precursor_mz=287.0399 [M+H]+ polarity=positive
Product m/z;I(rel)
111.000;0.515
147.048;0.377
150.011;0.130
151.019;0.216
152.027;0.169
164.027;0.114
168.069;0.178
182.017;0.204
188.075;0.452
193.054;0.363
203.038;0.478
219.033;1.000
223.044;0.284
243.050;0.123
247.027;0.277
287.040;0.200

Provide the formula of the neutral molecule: C12H9ClF2N2O2
Annotate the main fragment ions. 247.027 C12H8ClN2O2+, 243.050 C11H10ClF2N2+, 193.054 C10H10ClN2+, 188.075 C11H9FN2+
Assigned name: 1-(3-chlorophenyl)-5-(difluoromethyl)-3-methyl-1H-pyrazole-4-carboxylic acid
Structural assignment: Cc1nn(-c2cccc(Cl)c2)c(C(F)F)c1C(=O)O
Instrument: Bruker timsTOF Pro 2
CE: 40 eV
CCS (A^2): 159.3
